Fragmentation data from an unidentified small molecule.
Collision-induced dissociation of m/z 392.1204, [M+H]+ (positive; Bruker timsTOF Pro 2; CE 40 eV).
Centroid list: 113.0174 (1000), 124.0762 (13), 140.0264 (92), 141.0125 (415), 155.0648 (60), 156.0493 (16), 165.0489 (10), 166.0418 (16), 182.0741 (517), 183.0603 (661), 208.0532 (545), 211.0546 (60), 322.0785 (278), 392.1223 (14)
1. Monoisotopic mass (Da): 391.1121
2. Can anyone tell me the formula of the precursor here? C19H23ClN3O2S+
3. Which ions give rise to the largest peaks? 208.0532 C9H10N3OS+, 182.0741 C8H12N3S+, 113.0174 C4H5N2S+
4. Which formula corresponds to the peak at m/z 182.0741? C8H12N3S+
5. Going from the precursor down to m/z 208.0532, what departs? C10H13ClO
6. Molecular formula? C19H22ClN3O2S
7. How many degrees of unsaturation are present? 10
8. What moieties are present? amide, benzene ring, thiazole, aryl chloride
9. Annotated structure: CC(C)C(=O)Nc1nc(CC(=O)N2CC(C)(C)c3c(Cl)cccc32)cs1
10. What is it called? N-{4-[2-(4-chloro-3,3-dimethyl-2,3-dihydro-1H-indol-1-yl)-2-oxoethyl]-1,3-thiazol-2-yl}-2-methylpropanamide
